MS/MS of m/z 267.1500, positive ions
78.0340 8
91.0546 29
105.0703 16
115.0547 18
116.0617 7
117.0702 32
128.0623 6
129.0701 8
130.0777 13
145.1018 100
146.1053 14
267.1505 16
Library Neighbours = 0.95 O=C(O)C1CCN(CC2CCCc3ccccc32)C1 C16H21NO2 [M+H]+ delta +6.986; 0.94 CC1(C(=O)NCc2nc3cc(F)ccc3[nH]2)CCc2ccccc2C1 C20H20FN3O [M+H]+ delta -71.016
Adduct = [M+H]+
Candidate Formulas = C17H18N2O (+3.0 ppm), C9H22N4O3S (+5.5 ppm), C12H24FO3P (-7.5 ppm); 14 CHNOPSFCl formulas within 10 ppm
Formula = C17H18N2O
Precursor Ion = C17H19N2O+
Diagnostic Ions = 91.0546 = benzyl/tropylium
Smiles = O=C(NCC1CCCc2ccccc21)c1ccccn1
Name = N-[(1,2,3,4-tetrahydronaphthalen-1-yl)methyl]pyridine-2-carboxamide
Instrument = Bruker timsTOF Pro 2
Collision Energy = stepped 20/40/60 eV
Ccs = 163.5
